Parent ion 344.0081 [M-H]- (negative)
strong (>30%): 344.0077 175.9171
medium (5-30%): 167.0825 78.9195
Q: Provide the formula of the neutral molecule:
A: C12H16BrN3O2S
Q: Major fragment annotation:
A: 175.9171 C4H3BrNS-; 167.0825 C8H11N2O2-; 78.9195 Br-
Q: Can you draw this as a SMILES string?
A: CCN1CCCC(NC(=O)Nc2cscc2Br)C1=O
Q: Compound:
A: 3-(4-bromothiophen-3-yl)-1-(1-ethyl-2-oxopiperidin-3-yl)urea
Q: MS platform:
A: Bruker timsTOF Pro 2
Q: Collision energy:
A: 20 eV
Q: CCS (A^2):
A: 170.8
